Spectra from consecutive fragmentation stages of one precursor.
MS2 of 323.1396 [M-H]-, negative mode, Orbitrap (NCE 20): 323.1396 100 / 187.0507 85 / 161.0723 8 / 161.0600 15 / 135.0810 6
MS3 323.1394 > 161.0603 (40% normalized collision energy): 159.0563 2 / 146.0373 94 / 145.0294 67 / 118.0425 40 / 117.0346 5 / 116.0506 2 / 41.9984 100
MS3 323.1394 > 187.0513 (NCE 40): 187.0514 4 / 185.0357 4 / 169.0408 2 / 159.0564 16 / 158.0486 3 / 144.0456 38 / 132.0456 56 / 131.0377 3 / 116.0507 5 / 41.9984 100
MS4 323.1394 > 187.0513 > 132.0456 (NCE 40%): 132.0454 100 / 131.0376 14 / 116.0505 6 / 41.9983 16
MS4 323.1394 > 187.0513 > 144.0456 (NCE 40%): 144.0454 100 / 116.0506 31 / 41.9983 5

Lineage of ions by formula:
C19H19N2O3- -(C9H10N2O)-> C10H9O2-
C19H19N2O3- -(C9H12O)-> C10H7N2O2- -(C2HNO)-> C8H6NO-
C19H19N2O3- -(C9H12O)-> C10H7N2O2- -(CHNO)-> C9H6NO-
{"formula": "C19H20N2O3", "smiles": "COc1cc(CC(=O)Nc2cccc3c2CCNC3=O)ccc1C"}
